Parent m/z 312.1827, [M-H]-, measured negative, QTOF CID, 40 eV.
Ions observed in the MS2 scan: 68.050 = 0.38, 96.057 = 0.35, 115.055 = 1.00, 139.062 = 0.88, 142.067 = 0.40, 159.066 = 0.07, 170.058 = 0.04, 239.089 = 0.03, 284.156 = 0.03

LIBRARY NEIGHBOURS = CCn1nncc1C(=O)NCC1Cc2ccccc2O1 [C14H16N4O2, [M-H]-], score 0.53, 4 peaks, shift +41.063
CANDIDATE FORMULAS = C17H23N5O (-0.9 ppm), C9H25ClFN9 (-1.8 ppm), C16H27NO5 (+3.4 ppm), C10H28N5O4P (+6.7 ppm); 17 CHNOPSFCl formulas within 10 ppm
FORMULA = C17H23N5O
FRAGMENTS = 142.067 C10H8N-; 139.062 C5H7N4O-; 115.055 C9H7-
SMILES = CCn1nncc1C(=O)NCC1(N(C)C)Cc2ccccc2C1
